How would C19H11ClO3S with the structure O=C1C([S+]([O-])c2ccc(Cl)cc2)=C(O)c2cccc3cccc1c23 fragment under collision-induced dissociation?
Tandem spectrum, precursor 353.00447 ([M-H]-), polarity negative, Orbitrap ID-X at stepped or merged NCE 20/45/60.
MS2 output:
#mass, Relative, ion
242.00330, 1000, C13H6O3S-
353.00200, 700, C19H10ClO3S-
126.99466, 179, 
226.00813, 80, C13H6O2S-
305.03624, 71, 
195.04375, 61, C13H7O2-
210.03118, 46, 
240.99519, 24, C13H5O3S-
